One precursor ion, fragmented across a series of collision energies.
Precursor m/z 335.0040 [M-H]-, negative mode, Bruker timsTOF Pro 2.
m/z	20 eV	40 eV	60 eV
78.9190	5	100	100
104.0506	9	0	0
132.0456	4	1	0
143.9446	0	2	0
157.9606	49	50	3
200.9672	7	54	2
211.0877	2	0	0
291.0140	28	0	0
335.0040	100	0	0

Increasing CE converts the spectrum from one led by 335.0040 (C14H12BrN2O3-) to one led by 78.9190 (Br-).
1. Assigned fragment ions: 291.0140 C13H12BrN2O-, 200.9672 C6H6BrN2O-, 157.9606 C5H5BrN-, 78.9190 Br-
2. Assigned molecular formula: C14H13BrN2O3
3. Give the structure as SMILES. Cn1cc(Br)cc1C(=O)NCc1cccc(C(=O)O)c1
